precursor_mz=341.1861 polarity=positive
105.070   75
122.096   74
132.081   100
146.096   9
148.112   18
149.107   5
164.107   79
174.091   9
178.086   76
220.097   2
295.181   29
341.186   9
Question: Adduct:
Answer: [M+H]+
Question: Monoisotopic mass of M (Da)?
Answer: 340.1787
Question: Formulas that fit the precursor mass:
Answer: C20H24N2O3 (+0.4 ppm), C18H26F2N2S (+1.0 ppm), C18H29O4P (-4.5 ppm), C13H21FN8O2 (+4.9 ppm); 22 CHNOPSFCl formulas within 5 ppm
Question: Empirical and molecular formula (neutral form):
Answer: C20H24N2O3
Question: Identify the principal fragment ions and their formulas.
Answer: 178.086 C10H12NO2+, 164.107 C10H14NO+, 132.081 C9H10N+
Question: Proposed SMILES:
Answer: Cc1ccc(C)c(NC(=O)CC(NCCc2ccccc2)C(=O)O)c1
Question: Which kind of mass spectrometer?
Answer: Orbitrap ID-X
Question: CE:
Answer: NCE 30%
